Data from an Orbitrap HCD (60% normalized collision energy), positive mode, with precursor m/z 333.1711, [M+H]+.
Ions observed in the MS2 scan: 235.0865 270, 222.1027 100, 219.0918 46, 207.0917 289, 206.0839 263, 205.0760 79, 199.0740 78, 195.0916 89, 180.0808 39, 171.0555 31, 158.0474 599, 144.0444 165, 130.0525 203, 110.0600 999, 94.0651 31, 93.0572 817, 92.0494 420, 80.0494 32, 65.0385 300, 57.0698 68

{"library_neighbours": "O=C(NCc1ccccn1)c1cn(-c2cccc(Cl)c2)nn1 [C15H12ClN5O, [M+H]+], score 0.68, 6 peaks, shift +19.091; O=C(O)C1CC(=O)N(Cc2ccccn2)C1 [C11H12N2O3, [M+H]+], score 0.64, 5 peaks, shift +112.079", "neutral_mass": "332.1637", "formula": "C20H20N4O", "fragments": "110.0600 C6H8NO+, 93.0572 C6H7N+, 92.0494 C6H6N+", "smiles": "c1(-c2cc3ccccc3n2Cc2ccccn2)nnc(CCCC)o1"}
